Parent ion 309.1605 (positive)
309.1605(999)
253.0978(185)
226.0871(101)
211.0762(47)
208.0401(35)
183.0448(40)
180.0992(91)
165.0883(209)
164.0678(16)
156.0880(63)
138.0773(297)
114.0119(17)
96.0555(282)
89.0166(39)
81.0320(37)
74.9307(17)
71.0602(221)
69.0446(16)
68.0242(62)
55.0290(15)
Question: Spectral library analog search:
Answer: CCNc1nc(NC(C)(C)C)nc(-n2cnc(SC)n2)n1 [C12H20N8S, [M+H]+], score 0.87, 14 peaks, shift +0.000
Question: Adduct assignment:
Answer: [M+H]+
Question: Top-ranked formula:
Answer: C12H20N8S
Question: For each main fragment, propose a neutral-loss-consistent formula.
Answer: 253.0978 C8H13N8S+; 208.0401 C6H6N7S+; 138.0773 C5H8N5+; 68.0242 C2H2N3+
Question: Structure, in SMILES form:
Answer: CCC(C)Nc1nc(N(C)C)nc(-n2cnc(SC)n2)n1
Question: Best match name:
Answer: N4-(BUTAN-2-YL)-N2,N2-DIMETHYL-6-[3-(METHYLSULFANYL)-1H-1,2,4-TRIAZOL-1-YL]-1,3,5-TRIAZINE-2,4-DIAMINE
Question: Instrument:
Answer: Orbitrap ID-X, MSn scans merged into one pseudo-MS2
Question: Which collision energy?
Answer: merged NCE 20/40/45/60
